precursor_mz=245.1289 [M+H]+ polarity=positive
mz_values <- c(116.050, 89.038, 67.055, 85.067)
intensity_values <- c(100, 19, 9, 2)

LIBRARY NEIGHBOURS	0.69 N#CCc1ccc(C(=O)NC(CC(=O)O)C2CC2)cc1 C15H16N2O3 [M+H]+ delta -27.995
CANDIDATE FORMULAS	C7H16N8S (-1.0 ppm), C14H16N2O2 (+1.8 ppm), C9H19F3N2S (-2.0 ppm), C9H17ClN6 (+5.3 ppm); 12 CHNOPSFCl formulas within 10 ppm
FORMULA	C14H16N2O2
FRAGMENTS	116.050 C8H6N+; 89.038 C7H5+; 67.055 C5H7+
SMILES	N#Cc1ccc(CNC(=O)C2CCOCC2)cc1
INSTRUMENT	Bruker timsTOF Pro 2
COLLISION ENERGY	40 eV
CCS	162.9
